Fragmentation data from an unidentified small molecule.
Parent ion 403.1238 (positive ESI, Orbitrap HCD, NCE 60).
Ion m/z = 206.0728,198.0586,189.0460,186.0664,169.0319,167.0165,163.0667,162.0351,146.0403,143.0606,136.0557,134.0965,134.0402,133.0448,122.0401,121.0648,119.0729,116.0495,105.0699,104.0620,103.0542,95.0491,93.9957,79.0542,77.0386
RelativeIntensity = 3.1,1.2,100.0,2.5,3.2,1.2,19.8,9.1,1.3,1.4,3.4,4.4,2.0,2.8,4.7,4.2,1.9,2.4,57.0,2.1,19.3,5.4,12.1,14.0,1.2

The [M+H]+ assignment implies a neutral mass of 403.1238 - 1.0073 = 402.1165 Da.
Elemental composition C19H19FN4O3S (+0.8 ppm, RDBE 12), picked from 93 formulas within 5 ppm.
Subformula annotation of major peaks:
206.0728 C10H9FN3O+, loss of C9H11NO2S
189.0460 C10H6FN2O+, loss of C9H14N2O2S
169.0319 C8H9O2S+, loss of C11H11FN4O
163.0667 C9H8FN2+, loss of C10H12N2O3S
105.0699 C8H9+, loss of C11H11FN4O3S
103.0542 C8H7+, loss of C11H13FN4O3S
93.9957 CH4NO2S+, loss of C18H16FN3O
79.0542 C6H7+, loss of C13H13FN4O3S
Portions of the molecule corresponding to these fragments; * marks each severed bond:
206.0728 *NC(=O)c1cn[nH]c1-c1ccccc1F
189.0460 *C(=O)c1cn[nH]c1-c1ccccc1F
169.0319 *C(C)c1cccc(S(*)(=O)=O)c1
163.0667 *c1cn[nH]c1-c1ccccc1F
The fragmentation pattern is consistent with c1ccc(F)c(-c2[nH]ncc2C(=O)NC(C)c2cccc(S(=O)(=O)NC)c2)c1, formula C19H19FN4O3S.
